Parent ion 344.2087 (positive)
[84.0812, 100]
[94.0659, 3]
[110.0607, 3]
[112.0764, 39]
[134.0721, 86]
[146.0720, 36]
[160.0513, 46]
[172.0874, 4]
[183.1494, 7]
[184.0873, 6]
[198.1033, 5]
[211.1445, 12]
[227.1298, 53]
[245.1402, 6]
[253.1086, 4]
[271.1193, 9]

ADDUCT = [M+H]+
CANDIDATE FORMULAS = C18H25N5O2 (+1.7 ppm), C18H33NOS2 (+3.1 ppm), C13H31FN3O4P (-6.4 ppm), C15H26F5N3 (-9.5 ppm), C23H25N3 (-10.0 ppm); 29 CHNOPSFCl formulas within 10 ppm
FORMULA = C18H25N5O2
FRAGMENTS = 227.1298 C13H15N4+; 134.0721 C7H8N3+; 84.0812 C5H10N+
DIAGNOSTIC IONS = 84.0812 = tetrahydropyridinium (piperidine type)
GROUPS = amide; urea; benzene ring; piperidine; imidazole
SMILES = CC(C)CNC(=O)N1CCCC(C(=O)Nc2cccc3[nH]cnc23)C1
INSTRUMENT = Bruker timsTOF Pro 2
COLLISION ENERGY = 40 eV
CCS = 182.9
